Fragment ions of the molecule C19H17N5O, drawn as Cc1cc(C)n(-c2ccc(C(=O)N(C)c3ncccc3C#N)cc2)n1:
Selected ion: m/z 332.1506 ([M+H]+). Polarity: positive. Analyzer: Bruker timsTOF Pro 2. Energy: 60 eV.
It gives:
Peak m/z	intensity	annotation
77.0391	24	C6H5+
103.0297	53	C6H3N2+
103.0547	59
130.0656	100
132.0686	25
155.0617	34	C10H7N2+
156.0684	34	C10H8N2+
169.0775	29	C11H9N2+
170.0838	25	C11H10N2+
171.0922	54	C11H11N2+
172.0999	65	C11H12N2+
196.0882	29	C12H10N3+
